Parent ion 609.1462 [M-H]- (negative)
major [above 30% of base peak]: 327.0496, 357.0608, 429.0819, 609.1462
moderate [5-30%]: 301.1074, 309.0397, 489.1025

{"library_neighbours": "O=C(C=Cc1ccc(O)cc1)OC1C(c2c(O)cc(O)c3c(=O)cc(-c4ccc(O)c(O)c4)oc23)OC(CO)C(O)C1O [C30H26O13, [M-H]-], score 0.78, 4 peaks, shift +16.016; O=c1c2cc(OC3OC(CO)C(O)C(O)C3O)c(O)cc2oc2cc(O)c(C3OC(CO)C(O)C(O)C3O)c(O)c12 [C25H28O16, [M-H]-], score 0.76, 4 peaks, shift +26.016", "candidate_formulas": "C25H23F5N8O3S (+0.1 ppm), C27H30O16 (+0.2 ppm), C16H37F2N4O12PS2 (-3.3 ppm), C27H30ClF3N6OS2 (-4.7 ppm); 503 CHNOPSFCl formulas within 5 ppm", "formula": "C27H30O16", "neutral_losses": "C6H12O6 (a hexose) to 429.0819", "np_class": "Shikimates and Phenylpropanoids > Flavonoids", "smiles": "O=c1cc(-c2ccc(O)c(O)c2)oc2c(C3OC(CO)C(O)C(O)C3OC3OC(CO)C(O)C(O)C3O)c(O)cc(O)c12", "name": "2''-O-beta-L-galactopyranosylorientin", "reported_from": "Trollius ledebouri, Cannabis sativa", "instrument": "Orbitrap ID-X", "collision_energy": "NCE 20"}
